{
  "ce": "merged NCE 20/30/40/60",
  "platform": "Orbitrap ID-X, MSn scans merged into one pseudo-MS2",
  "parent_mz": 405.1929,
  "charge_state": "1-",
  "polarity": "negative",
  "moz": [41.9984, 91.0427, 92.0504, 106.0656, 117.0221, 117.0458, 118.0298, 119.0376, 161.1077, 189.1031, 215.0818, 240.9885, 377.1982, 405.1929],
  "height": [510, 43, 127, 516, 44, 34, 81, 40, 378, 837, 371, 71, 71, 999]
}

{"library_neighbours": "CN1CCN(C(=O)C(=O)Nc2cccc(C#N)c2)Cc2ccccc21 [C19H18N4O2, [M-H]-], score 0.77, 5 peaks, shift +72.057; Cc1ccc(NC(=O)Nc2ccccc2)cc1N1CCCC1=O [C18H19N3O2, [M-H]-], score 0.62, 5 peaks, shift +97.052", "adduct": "[M-H]-", "neutral_mass": "406.2005", "formula": "C23H26N4O3", "fragments": "189.1031 C11H13N2O-, 106.0656 C7H8N-, 41.9984 CNO-", "diagnostic_ions": "41.9984 = cyanate", "groups": "amide, aniline nitrogen, benzene ring, piperazine, pyrrolidine", "smiles": "O=C(Nc1ccc(C(=O)N2CCCC2)cc1)C(=O)N1CCN(c2ccccc2)CC1"}
